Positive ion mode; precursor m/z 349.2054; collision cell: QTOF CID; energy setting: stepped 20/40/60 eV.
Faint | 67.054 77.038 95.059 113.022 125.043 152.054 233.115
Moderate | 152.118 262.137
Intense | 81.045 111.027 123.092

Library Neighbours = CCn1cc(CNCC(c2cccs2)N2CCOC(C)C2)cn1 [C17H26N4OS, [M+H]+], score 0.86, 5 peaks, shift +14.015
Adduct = [M+H]+
Formula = C18H28N4OS
Precursor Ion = C18H29N4OS+
Fragments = 123.092 C7H11N2+; 111.027 C6H7S+; 81.045 C4H5N2+
Smiles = c1nn(CCC)cc1CNCC(c1ccc(C)s1)N1CCOCC1
